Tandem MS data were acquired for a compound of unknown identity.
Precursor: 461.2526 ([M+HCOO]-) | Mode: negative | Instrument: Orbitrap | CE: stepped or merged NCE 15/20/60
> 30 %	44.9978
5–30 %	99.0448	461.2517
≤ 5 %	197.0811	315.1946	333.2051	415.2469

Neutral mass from [M+HCOO]-: 461.2526 - 44.9982 = 416.2544 Da.
Exam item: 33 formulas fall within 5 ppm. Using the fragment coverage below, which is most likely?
C12H37N10O2PS -3.7 ppm, 100%
C23H38F2O2S -4.0 ppm, 98%
C13H37ClN10OS -4.1 ppm, 98%
C25H36O5 -4.5 ppm, 100%
C16H38FN4O5P -4.8 ppm, 100%
Coverage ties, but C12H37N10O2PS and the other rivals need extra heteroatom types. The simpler C25H36O5 is right (-4.5 ppm; RDBE 8).
Top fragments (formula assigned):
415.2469 C25H35O5-, loss of formic acid from the adduct (CH2O2)
333.2051 C20H29O4-, loss of C6H8O3
99.0448 C5H7O2-, loss of C21H30O5
44.9978 CHO2-, loss of C25H36O5
Structural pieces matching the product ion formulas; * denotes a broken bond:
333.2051 *OC1C=CC(C)(CCC=C(C)C)CC=C(CO)C(=O)C=CC1(C)O
99.0448 *OC(=O)C=C(C)C
Natural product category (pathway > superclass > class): Terpenoids; Sesquiterpenoids
Which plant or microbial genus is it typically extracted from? Viburnum
Compound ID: vibsanin B; molecular formula C25H36O5; SMILES CC(C)=CC(=O)OC1C=CC(C)(CCC=C(C)C)CC=C(CO)C(=O)C=CC1(C)O
Stereochemistry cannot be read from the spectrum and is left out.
